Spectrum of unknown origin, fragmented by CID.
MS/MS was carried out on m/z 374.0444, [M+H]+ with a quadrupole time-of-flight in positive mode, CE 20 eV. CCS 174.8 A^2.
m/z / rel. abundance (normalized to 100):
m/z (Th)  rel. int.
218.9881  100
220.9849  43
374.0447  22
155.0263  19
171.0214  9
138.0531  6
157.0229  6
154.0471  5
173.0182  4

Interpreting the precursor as [M+H]+ gives M = 374.0444 - 1.0073, i.e. 373.0371 Da.
Searched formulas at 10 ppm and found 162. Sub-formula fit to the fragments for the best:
C11H10Cl2FN9O +0.5 ppm, 100%
C10H10F3N3O9 +0.6 ppm, 100%
C12H7F4N7OS +0.6 ppm, 100%
C16H11N3O6S +0.7 ppm, 100%
C13H15ClF3NO4S +2.4 ppm, 100%
Fragments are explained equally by C13H15ClF3NO4S and C10H10F3N3O9; identified formula C13H15ClF3NO4S (+2.4 ppm, RDBE 5).
Here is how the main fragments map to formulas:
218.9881 C8H8ClO3S+, loss of C5H8F3NO
155.0263 C8H8ClO+, loss of C5H8F3NO3S
154.0471 C5H7F3NO+, loss of C8H9ClO3S
138.0531 C5H7F3N+, loss of C8H9ClO4S
Explained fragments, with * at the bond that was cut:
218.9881 *S(=O)(=O)c1cc(Cl)c(OC)cc1C
155.0263 *c1cc(Cl)c(OC)cc1C
154.0471 *N1CCC(O)(C(F)(F)F)C1
138.0531 *N1CCC(*)(C(F)(F)F)C1
Assigned: 1-(5-chloro-4-methoxy-2-methylbenzenesulfonyl)-3-(trifluoromethyl)pyrrolidin-3-ol / C13H15ClF3NO4S / C1N(S(=O)(=O)c2cc(Cl)c(OC)cc2C)CCC1(O)C(F)(F)F
